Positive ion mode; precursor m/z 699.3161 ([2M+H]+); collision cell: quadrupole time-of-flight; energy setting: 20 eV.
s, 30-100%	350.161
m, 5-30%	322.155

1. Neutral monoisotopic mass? 349.1539
2. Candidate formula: C19H19N5O2
3. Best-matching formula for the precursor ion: C38H39N10O4+
4. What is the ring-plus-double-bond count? 13
5. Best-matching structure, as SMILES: C#CCCC1(CCC(=O)Nc2ccc3nc4n(c(=O)c3c2)CCC4)N=N1
6. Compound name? 3-[3-(but-3-yn-1-yl)-3H-diazirin-3-yl]-N-{9-oxo-1H,2H,3H,9H-pyrrolo[2,1-b]quinazolin-7-yl}propanamide
